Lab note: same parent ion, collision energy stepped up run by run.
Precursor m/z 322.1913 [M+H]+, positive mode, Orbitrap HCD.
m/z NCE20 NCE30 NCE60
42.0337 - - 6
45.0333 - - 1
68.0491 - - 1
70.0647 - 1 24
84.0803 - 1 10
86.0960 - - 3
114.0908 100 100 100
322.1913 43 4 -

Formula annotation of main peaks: 114.0908 C6H12NO+; 84.0803 C5H10N+; 70.0647 C4H8N+. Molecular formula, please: C20H23N3O. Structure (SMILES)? c1ccc(Cc2nc3ccccc3n2CCN2CCOCC2)cc1.
